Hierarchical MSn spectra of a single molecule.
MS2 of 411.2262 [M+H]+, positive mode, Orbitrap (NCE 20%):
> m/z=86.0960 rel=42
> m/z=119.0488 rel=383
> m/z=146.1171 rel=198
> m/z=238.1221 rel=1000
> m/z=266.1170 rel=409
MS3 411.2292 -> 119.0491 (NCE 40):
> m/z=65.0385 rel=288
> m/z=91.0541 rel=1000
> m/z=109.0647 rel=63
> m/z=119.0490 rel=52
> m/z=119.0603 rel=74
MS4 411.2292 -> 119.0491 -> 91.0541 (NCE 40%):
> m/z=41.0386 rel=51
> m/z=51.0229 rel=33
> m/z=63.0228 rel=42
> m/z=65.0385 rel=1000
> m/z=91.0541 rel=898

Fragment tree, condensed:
C24H31N2O4+ -(C16H24N2O3)-> C8H7O+ -(CO)-> C7H7+
formula	C24H30N2O4
smiles	COC(=O)C(CC(C)C)NC(=O)C(Cc1ccccc1)NC(=O)c1ccc(C)cc1
